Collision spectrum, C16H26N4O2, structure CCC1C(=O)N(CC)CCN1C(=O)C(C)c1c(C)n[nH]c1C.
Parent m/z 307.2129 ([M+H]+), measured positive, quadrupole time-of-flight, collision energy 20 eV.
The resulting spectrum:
+++ (> 30 %): 123.0924 [C7H11N2+] 307.2132 [C16H27N4O2+] | ++ (5–30 %): 157.1343 [C8H17N2O+] 222.1608 [C12H20N3O+] | + (≤ 5 %): 151.0877 [C8H11N2O+] 279.2184 [C15H27N4O+]
